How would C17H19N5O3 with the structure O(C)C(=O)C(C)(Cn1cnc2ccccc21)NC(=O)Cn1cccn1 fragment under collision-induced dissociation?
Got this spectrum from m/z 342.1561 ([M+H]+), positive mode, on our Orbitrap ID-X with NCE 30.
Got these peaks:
84.0441 8 C4H6NO+
96.0440 5 C5H6NO+
108.0553 6 C5H6N3+
119.0601 15 C7H7N2+
126.0546 4 C6H8NO2+
144.0653 11 C6H10NO3+
164.0817 14 C8H10N3O+
165.0545 14
192.0766 3 C9H10N3O2+
224.1032 100 C10H14N3O3+
253.0254 3
342.1570 3 C17H20N5O3+
